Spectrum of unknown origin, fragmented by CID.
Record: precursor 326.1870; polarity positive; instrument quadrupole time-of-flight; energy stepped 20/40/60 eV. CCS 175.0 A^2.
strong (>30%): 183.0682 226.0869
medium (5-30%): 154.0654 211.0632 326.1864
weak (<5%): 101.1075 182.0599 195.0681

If [M+H]+ is correct, the neutral compound is 326.1870 - 1.0073 = 325.1797 Da.
How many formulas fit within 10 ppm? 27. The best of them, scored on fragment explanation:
C12H23N9S 0.0 ppm, 50%
C10H25FN7O2P +1.8 ppm, 53%
C19H23N3O2 +2.1 ppm, 99%
The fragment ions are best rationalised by C19H23N3O2 (delta +2.1 ppm, RDBE 10).
Top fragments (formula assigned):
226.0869 C14H12NO2+, loss of C5H12N2
211.0632 C13H9NO2+, loss of C6H15N2
183.0682 C12H9NO+, loss of C7H15N2O
154.0654 C11H8N+, loss of C8H16N2O2
101.1075 C5H13N2+, loss of C14H11NO2
The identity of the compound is c1cc(Nc2ccccc2C(=O)N(C)C2CCNC2)ccc1OC, formula C19H23N3O2.
